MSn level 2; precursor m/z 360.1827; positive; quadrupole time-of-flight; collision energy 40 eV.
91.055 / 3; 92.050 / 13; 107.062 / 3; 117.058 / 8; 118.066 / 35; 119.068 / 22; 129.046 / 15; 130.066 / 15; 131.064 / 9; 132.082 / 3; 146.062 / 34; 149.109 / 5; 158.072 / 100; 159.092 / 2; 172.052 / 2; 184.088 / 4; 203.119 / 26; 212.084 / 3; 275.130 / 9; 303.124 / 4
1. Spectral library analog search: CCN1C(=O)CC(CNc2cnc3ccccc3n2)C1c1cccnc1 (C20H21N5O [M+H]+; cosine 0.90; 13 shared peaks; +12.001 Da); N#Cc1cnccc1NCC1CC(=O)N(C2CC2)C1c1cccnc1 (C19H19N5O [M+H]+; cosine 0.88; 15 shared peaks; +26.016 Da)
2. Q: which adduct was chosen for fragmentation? [M+H]+
3. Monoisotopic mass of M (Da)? 359.1746
4. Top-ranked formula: C21H21N5O
5. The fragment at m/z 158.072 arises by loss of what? C12H14N2O
6. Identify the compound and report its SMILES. O=C1CC(CNc2cnc3ccccc3n2)C(c2cccnc2)N1C1CC1
